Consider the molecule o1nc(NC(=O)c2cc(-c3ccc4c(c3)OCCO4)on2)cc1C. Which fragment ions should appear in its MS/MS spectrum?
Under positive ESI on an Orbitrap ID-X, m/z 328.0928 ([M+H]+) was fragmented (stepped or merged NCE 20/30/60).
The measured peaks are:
56.0128[5],69.0444[9],69.9921[22],82.0285[4],83.0237[6],91.0537[14],107.0123[6],118.0646[9],125.0345[100],146.0596[15],148.0388[28],156.0438[7],163.0389[83],174.0547[22],248.0554[47],328.0929[49]
